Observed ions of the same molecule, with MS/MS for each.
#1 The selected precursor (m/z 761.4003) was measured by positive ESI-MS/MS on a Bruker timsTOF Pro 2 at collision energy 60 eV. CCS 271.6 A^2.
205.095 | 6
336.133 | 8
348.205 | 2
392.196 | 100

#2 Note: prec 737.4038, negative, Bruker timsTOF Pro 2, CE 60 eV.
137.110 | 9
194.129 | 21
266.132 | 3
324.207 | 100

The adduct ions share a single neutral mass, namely 369.2055 from 761.4003 as [2M+Na]+; 369.2055 from 737.4038 as [2M-H]-.
Q: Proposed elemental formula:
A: C21H27N3O3
Q: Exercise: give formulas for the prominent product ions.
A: from the [2M+Na]+ precursor, 392.196 C21H27N3NaO3+, 336.133 C19H18N3O3+
Q: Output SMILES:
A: Cc1cc(C(=O)N2CCC(C(=O)O)(c3ccccc3)CC2)nn1C(C)(C)C
